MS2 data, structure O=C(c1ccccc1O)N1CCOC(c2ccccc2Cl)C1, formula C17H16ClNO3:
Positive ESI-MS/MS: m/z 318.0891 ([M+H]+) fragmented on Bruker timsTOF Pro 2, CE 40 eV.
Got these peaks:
91.055: I = 5 <C7H7+>
93.034: I = 11 <C6H5O+>
118.065: I = 4 <C8H8N+>
121.029: I = 100 <C7H5O2+>
130.066: I = 5 <C9H8N+>
144.082: I = 8 <C10H10N+>
145.089: I = 4 <C10H11N+>
154.042: I = 6 <C8H9ClN+>
180.058: I = 8 <C10H11ClN+>
196.089: I = 8
198.069: I = 23 <C10H13ClNO+>
Collision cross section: 168.3
